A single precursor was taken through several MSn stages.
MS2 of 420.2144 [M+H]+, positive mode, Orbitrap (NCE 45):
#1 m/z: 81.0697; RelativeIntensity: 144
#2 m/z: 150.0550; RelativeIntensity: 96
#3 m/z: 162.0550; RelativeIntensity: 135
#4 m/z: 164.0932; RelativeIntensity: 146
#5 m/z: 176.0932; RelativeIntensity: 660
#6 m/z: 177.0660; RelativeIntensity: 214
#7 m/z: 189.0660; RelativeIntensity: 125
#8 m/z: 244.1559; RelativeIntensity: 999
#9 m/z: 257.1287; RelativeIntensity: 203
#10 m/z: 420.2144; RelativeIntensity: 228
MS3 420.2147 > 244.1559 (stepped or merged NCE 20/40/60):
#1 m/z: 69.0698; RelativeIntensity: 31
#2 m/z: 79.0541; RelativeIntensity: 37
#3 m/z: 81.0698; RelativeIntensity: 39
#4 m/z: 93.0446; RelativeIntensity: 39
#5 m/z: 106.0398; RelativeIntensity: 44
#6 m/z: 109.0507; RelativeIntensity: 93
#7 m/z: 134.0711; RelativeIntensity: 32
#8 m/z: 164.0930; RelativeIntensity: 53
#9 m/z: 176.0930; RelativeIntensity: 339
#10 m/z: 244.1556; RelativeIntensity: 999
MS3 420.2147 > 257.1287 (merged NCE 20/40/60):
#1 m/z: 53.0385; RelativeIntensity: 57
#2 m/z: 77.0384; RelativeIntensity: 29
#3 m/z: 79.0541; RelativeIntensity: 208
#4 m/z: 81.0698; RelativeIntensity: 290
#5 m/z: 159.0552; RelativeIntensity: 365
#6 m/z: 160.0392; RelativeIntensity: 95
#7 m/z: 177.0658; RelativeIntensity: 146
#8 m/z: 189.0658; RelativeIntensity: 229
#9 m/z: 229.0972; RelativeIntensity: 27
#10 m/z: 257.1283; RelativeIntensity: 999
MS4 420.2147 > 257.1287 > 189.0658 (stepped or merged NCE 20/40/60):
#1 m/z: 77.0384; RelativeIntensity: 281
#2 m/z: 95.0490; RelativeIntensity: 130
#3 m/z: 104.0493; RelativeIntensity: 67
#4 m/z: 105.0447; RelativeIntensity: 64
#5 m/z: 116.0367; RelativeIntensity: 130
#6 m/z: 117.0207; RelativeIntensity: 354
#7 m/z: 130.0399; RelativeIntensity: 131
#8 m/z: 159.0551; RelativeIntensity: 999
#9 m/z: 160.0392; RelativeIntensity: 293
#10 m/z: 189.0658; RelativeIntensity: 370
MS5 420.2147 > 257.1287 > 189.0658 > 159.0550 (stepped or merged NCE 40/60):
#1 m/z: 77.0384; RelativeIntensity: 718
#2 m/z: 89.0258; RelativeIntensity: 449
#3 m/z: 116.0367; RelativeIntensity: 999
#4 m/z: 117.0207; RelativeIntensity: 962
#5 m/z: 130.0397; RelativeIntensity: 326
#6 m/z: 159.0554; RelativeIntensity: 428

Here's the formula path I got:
C22H26N7O2+ -(C9H8N2O2)-> C13H18N5+
C22H26N7O2+ -(C7H9N5)-> C15H17N2O2+ -(C5H8)-> C10H9N2O2+ -(CH2O)-> C9H7N2O+
Formula: C22H25N7O2
Smiles: c12ccc(OC)cc1ncn(CC1CCN(c3c(C)c(C)nc4ncnn34)CC1)c2=O
